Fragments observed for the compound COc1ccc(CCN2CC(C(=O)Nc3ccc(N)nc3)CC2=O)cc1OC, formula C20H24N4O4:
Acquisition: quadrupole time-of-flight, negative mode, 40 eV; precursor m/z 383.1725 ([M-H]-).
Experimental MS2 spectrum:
232.0962 [2.4], 219.0893 [100.0], 190.0626 [88.5], 189.0543 [13.5], 162.0678 [49.3], 136.0526 [2.3], 134.0364 [9.4], 121.0294 [2.6], 110.0255 [3.1], 108.0570 [23.6], 98.0257 [17.3]
